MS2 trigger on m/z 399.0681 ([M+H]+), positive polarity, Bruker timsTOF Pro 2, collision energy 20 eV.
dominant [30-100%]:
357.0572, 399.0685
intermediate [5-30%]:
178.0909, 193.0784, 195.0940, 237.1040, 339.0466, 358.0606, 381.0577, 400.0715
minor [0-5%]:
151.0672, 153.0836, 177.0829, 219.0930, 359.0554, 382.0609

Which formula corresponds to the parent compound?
C18H17Cl2FN2O3
Proposed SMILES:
O=C1CCN(CC(O)COc2c(Cl)cccc2Cl)c2ccc(F)cc2N1
